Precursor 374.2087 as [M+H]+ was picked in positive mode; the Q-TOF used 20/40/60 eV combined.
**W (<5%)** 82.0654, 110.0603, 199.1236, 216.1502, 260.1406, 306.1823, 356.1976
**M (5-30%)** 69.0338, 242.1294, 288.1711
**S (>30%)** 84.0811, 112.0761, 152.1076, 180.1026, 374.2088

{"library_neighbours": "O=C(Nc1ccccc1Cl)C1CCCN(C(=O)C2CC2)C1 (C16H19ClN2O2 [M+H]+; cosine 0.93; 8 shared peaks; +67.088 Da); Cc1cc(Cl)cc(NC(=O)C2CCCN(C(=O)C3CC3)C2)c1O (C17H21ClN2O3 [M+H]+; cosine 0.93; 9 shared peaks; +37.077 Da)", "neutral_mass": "373.2002", "formula": "C20H27N3O4", "smiles": "CCOC(=O)Nc1cccc(NC(=O)C2CCCN(C(=O)C3CC3)C2)c1C"}
